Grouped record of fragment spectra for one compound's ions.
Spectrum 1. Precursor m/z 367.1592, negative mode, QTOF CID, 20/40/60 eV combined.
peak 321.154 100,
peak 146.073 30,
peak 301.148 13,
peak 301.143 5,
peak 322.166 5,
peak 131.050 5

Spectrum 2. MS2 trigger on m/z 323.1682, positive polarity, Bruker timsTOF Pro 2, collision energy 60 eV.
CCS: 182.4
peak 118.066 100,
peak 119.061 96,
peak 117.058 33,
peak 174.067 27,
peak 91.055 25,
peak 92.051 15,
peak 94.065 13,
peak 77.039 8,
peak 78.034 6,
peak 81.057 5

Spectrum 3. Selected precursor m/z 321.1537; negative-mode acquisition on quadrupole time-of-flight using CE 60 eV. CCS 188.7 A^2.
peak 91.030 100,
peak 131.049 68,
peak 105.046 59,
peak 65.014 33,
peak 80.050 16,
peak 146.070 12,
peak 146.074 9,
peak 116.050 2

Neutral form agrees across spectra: 322.1610 from 367.1592 as [M+HCOO]-; 322.1609 from 323.1682 as [M+H]+; 322.1610 from 321.1537 as [M-H]-.
FORMULA: C16H20F2N4O
FRAGMENTS: from the [M-H]- precursor, 80.050 C5H6N-; 65.014 C3HN2-
SMILES: FC(F)C1CCC(NC(=O)c2cc(-c3ccn(C)c3)[nH]n2)CC1
